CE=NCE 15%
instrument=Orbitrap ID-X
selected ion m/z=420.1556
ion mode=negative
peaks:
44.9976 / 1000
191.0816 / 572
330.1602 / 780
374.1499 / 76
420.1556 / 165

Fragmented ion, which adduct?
[M+HCOO]-
Top-ranked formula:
C22H21N3O3
Which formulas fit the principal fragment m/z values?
374.1499 C22H20N3O3-, 330.1602 C21H20N3O-, 44.9976 CHO2-
Resolved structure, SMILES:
C(NC(=O)NCc1cccc2ccccc12)C1CN(c2ccccc2)C(=O)O1
